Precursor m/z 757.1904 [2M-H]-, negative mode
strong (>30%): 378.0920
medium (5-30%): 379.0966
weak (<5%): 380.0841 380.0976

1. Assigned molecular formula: C20H17N3O3S
2. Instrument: Bruker timsTOF Pro 2
3. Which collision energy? 20 eV
4. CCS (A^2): 254.2
